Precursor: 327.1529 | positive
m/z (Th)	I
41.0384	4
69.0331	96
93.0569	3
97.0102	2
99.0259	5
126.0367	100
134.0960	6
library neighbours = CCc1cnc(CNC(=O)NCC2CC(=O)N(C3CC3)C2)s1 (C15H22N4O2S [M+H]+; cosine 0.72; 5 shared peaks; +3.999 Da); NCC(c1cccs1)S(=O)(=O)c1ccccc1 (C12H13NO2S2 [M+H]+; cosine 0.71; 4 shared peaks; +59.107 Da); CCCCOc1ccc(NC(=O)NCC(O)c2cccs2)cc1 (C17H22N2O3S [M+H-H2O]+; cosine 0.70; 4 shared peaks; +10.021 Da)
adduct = [M+H]+
formula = C19H22N2OS
precursor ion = C19H23N2OS+
fragments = 134.0960 C9H12N+, 126.0367 C6H8NS+, 99.0259 C5H7S+, 69.0331 C4H5O+, 41.0384 C3H5+
groups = amide; tertiary amine; benzene ring; thiophene
smiles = O=C(NCC(c1ccsc1)N1CCc2ccccc2C1)C1CC1
instrument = Orbitrap ID-X
collision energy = NCE 60
